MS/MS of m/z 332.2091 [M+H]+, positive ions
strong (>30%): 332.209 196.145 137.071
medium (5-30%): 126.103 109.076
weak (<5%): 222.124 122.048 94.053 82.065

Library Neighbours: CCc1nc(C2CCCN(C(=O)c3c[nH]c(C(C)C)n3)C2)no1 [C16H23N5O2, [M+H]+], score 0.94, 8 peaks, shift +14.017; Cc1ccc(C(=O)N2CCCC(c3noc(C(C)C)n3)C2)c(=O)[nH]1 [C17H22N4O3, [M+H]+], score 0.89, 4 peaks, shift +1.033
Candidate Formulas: C17H25N5O2 (+3.0 ppm), C14H29N5O2S (-7.2 ppm), C12H23F2N9 (-7.9 ppm), C22H25N3 (-9.1 ppm); 16 CHNOPSFCl formulas within 10 ppm
Formula: C17H25N5O2
Fragments: 196.145 C10H18N3O+; 137.071 C7H9N2O+; 126.103 C6H12N3+; 109.076 C6H9N2+; 94.053 C5H6N2+
Smiles: CC(C)c1nc(C(=O)N2CCCC(c3noc(C(C)C)n3)C2)c[nH]1
Name: 3-[5-(propan-2-yl)-1,2,4-oxadiazol-3-yl]-1-[2-(propan-2-yl)-1H-imidazole-4-carbonyl]piperidine
Instrument: Bruker timsTOF Pro 2
Collision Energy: 20/40/60 eV combined
Ccs: 183.8
